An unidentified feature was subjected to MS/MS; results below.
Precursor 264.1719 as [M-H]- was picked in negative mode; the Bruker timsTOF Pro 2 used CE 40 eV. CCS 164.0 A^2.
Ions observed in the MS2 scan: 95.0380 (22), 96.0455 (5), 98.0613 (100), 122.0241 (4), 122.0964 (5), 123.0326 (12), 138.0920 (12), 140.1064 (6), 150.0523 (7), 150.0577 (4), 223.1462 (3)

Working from [M-H]-: M = 264.1719 + 1.0073 = 265.1792 Da.
8 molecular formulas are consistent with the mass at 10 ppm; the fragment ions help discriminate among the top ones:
C14H23N3O2 +0.6 ppm, 96%
C11H24FN3O3 -3.7 ppm, 63%
C7H20FN9O +6.4 ppm, 85%
Flag: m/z 150.0577 has no C7H20FN9O-derived formula; C14H23N3O2 gives C8H8NO2-.
Assigned: C14H23N3O2; ppm error +0.6; rings + double bonds 5.
Working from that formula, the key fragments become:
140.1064 C8H14NO-, loss of C6H8N2O
138.0920 C8H12NO-, loss of C6H10N2O
123.0326 C6H5NO2-, loss of C8H17N2
98.0613 C5H8NO-, loss of C9H14N2O
95.0380 C5H5NO-, loss of C9H17N2O
Assign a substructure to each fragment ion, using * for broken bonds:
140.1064 *C1(C(=O)N(C)C(C)C)CC1
138.0920 *C1(C(=O)N(C)C(C)C)CC1
123.0326 *C(=O)C1(C(=O)N(*)C)CC1
98.0613 *C(=O)N(C)C(C)C
Final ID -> CCC(CC#N)NC(=O)C1(C(=O)N(C)C(C)C)CC1 | C14H23N3O2
